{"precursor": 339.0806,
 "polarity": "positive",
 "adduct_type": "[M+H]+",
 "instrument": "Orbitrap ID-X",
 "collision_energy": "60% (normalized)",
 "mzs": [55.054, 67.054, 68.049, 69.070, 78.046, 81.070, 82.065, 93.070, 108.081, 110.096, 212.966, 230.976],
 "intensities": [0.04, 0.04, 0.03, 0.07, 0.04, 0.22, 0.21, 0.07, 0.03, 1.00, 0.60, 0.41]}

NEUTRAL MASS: 338.0742
FORMULA: C14H19BrN4O
RDBE: 7
SMILES: O=C(NC12CCCC1NCC2)c1nn2c(c1Br)CCC2
